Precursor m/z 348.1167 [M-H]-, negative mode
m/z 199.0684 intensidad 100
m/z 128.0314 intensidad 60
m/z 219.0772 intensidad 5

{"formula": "C17H17F2N3O3", "fragments": "219.0772 C11H11N2O3-; 199.0684 C9H9F2N2O-; 128.0314 C6H4F2N-", "groups": "amide; methoxy; benzene ring; pyridine; aryl fluoride", "smiles": "COc1cccc(CC(=O)N(C)CC(=O)Nc2cc(F)cc(F)c2)n1", "instrument": "Bruker timsTOF Pro 2", "collision_energy": "20/40/60 eV combined", "ccs": "186.1"}
